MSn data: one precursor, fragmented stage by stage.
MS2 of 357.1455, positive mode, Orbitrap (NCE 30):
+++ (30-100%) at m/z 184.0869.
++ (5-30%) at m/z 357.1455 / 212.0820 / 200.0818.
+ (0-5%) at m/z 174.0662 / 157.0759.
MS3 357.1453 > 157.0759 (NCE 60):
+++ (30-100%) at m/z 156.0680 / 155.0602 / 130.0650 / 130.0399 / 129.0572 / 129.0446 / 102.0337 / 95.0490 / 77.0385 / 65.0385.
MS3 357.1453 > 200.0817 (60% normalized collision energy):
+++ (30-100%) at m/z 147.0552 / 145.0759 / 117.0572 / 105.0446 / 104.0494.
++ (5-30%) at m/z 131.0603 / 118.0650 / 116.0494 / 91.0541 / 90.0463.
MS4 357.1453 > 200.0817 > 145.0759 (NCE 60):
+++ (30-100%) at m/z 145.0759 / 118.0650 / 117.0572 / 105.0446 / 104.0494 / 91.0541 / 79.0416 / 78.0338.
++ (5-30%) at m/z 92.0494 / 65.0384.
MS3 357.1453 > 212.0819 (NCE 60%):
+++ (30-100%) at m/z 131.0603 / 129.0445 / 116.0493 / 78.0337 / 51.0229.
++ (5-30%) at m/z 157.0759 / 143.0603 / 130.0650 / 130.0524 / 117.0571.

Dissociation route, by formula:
C20H17N6O+ -(C10H8N4O)-> C10H9N2+
C20H17N6O+ -(C9H7N3)-> C11H10N3O+ -(C2HNO)-> C9H9N2+
C20H17N6O+ -(C8H7N3)-> C12H10N3O+
Q: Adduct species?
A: [M+H]+
Q: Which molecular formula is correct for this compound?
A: C20H16N6O
Q: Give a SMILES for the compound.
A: O=c1ccc(-c2ccncc2)nn1C1CN(c2cnc3ccccc3n2)C1
